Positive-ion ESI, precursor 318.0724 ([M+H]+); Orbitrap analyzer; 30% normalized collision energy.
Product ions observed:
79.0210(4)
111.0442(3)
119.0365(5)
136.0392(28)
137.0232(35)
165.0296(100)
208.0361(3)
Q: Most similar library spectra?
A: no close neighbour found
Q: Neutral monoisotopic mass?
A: 317.0648
Q: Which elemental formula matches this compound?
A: C14H11N3O6
Q: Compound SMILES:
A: O=C(NN=Cc1ccc(O)c([N+](=O)[O-])c1)c1cc(O)cc(O)c1
Q: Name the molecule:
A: Neuraminidase-IN-1
